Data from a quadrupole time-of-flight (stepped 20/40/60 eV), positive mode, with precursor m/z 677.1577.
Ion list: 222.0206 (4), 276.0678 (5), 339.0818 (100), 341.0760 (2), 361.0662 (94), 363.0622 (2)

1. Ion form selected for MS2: [2M+H]+
2. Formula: C15H18N2O3S2
